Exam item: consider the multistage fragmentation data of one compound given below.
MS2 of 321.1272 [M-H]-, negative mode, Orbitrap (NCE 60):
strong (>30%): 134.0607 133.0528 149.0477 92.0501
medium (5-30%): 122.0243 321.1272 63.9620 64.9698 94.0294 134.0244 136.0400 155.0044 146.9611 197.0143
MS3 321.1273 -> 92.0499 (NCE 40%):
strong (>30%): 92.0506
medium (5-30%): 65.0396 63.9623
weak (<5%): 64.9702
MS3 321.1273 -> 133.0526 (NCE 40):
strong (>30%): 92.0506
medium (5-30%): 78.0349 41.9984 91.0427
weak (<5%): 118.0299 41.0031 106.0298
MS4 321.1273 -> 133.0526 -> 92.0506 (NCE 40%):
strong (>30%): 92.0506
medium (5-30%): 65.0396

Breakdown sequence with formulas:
C16H21N2O3S- -(C10H15NO3S)-> C6H6N-
C16H21N2O3S- -(C8H14NO2S)-> C8H7NO- -(C2HO)-> C6H6N-
Q: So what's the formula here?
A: C16H22N2O3S
Q: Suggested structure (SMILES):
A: CC(=O)Nc1ccc(S(=O)(=O)NCC2CC3CCC2C3)cc1
